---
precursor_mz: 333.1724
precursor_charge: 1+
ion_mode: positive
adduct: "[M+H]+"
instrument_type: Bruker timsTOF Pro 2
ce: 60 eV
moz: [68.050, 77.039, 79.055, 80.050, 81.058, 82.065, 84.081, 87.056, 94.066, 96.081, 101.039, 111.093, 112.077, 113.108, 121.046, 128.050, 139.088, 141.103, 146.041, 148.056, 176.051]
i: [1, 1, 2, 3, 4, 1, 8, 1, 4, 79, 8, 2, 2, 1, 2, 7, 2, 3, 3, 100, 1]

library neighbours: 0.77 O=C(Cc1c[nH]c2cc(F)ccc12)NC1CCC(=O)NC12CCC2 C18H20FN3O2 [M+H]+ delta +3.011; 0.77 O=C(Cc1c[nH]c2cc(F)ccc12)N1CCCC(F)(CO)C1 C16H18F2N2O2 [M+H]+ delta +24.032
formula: C17H21FN4O2
fragments: 148.056 C9H7FN+, 146.041 C9H5FN+, 101.039 C8H5+, 96.081 C6H10N+, 84.081 C5H10N+
diagnostic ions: 84.081 = tetrahydropyridinium (piperidine type)
groups: amide; tertiary amine; benzene ring; indole; piperidine; aryl fluoride
smiles: NC(=O)CN1CCCC(NC(=O)Cc2c[nH]c3cc(F)ccc23)C1
